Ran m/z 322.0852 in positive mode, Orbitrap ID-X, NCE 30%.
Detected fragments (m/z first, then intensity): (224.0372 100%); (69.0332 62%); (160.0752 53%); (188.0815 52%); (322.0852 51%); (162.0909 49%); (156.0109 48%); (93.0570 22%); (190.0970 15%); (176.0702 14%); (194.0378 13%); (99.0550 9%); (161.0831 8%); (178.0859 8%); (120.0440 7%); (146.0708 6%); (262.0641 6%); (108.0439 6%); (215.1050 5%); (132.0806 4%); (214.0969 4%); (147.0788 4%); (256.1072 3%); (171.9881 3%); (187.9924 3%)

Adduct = [M+H]+
Neutral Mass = 321.0783
Fragments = 224.0372 C10H10NO3S+; 162.0909 C10H12NO+; 160.0752 C10H10NO+; 156.0109 C6H6NO2S+; 69.0332 C4H5O+
Formula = C14H15N3O4S
Groups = amide; aniline nitrogen; sulfonamide; benzene ring
Smiles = C1(C(=O)Nc2ccc(S(=O)(=O)Nc3cc(C)on3)cc2)CC1
Name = N-(4-{[(5-methyl-3-isoxazolyl)amino]sulfonyl}phenyl)cyclopropanecarboxamide
